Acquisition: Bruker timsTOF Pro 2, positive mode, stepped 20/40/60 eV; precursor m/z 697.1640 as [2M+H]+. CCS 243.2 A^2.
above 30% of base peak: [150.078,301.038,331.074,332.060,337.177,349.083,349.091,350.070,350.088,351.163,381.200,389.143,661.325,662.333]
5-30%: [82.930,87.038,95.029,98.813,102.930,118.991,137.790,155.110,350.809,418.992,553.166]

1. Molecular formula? C16H16N2O5S
2. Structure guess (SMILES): Cc1cc(S(=O)(=O)N(C)c2ccc(C(N)=O)cc2)ccc1C(=O)O
